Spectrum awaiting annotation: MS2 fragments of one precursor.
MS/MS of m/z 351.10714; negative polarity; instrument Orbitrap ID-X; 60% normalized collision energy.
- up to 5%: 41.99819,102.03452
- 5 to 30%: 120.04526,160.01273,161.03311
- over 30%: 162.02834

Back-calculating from [M-H]-, 351.10714 + 1.0073 yields a neutral mass of 352.1144 Da.
50 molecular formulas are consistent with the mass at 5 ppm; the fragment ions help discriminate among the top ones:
C10H17FN6O7 +0.4 ppm, 100%
C16H15F3N4O2 -0.8 ppm, 100%
C13H16N6O6 +3.6 ppm, 100%
Same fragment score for C16H15F3N4O2 and C13H16N6O6; reported formula C16H15F3N4O2 (error -0.8 ppm, RDBE 10).
MS2 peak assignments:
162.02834 C5H3F3N3-, loss of C11H11NO2
161.03311 C6H4F3N2-, loss of C10H10N2O2
160.01273 C5HF3N3-, loss of C11H13NO2
120.04526 C7H6NO-, loss of C9H8F3N3O
41.99819 CNO-, loss of C15H14F3N3O; cyanate
Assigned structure CC1(C)c2cccc(C(=O)NO)c2CN1c1cnc(C(F)(F)F)cn1; molecular formula C16H15F3N4O2.
